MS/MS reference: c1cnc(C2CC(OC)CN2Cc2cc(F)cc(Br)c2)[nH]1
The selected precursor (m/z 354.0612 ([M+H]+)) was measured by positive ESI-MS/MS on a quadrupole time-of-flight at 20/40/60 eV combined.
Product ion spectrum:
186.9562 (999, C7H5BrF+), 286.0251 (966, C12H14BrFNO+), 253.9985 (451, C11H10BrFN+), 354.0625 (162, C15H18BrFN3O+), 108.0376 (92, C7H5F+), 107.0299 (26, C7H4F+)
